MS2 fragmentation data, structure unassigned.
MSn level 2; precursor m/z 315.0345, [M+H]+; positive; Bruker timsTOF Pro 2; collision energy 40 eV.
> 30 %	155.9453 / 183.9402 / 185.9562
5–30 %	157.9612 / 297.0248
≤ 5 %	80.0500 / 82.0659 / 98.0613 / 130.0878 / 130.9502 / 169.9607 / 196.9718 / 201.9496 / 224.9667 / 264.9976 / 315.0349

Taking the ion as [M+H]+, the neutral mass is 315.0345 - 1.0073 = 314.0272 Da.
Elemental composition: C12H15BrN2O3, +2.0 ppm, RDBE 6.
Here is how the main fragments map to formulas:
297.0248 C12H14BrN2O2+, loss of water (H2O)
185.9562 C6H5BrNO+, loss of C6H11NO2
183.9402 C6H3BrNO+, loss of C6H13NO2
157.9612 C5H5BrN+, loss of C7H11NO3
155.9453 C5H3BrN+, loss of C7H13NO3
Matched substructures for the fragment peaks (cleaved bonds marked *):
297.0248 *CC1CC(OC)CN1C(=O)c1cncc(Br)c1
185.9562 *C(=O)c1cncc(Br)c1
183.9402 *C(=O)c1cncc(Br)c1
157.9612 *c1cncc(Br)c1
All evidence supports C12H15BrN2O3 with the connectivity COC1CC(CO)N(C(=O)c2cncc(Br)c2)C1.
